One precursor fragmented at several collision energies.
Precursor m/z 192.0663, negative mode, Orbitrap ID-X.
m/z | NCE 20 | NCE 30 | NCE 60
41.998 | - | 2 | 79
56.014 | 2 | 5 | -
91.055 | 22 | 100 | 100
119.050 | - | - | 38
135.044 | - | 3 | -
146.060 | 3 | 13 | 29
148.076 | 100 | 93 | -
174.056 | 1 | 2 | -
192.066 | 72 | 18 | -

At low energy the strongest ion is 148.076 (C9H10NO-), but at high energy 91.055 (C7H7-) outgrows it.
Question: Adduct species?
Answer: [M-H]-
Question: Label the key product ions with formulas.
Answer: 148.076 C9H10NO-, 146.060 C9H8NO-, 91.055 C7H7-, 41.998 CNO-
Question: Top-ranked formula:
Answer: C10H11NO3
Question: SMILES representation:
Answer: Cc1ccc(C(=O)NCC(=O)O)cc1
Question: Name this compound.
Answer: 4-Methylhippuric acid
